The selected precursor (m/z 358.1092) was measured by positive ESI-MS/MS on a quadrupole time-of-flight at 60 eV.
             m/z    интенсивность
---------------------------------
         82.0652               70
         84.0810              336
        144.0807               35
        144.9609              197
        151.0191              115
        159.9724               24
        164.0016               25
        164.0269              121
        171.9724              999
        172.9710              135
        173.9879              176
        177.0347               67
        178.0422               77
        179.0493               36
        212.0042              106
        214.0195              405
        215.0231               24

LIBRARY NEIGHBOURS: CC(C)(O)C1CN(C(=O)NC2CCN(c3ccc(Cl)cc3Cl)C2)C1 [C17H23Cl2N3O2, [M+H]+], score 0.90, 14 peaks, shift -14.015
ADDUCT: [M+H]+
CANDIDATE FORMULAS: C12H21F6NS2 (-0.1 ppm), C19H16FNO5 (+1.9 ppm), C16H21Cl2N3O2 (+2.4 ppm), C9H20FN7O3S2 (-9.5 ppm); 98 CHNOPSFCl formulas within 10 ppm
FORMULA: C16H21Cl2N3O2
RDBE: 7
SMILES: CC1(O)CCN(C(=O)NC2CCN(c3ccc(Cl)cc3Cl)C2)C1
NAME: N-[1-(2,4-dichlorophenyl)pyrrolidin-3-yl]-3-hydroxy-3-methylpyrrolidine-1-carboxamide
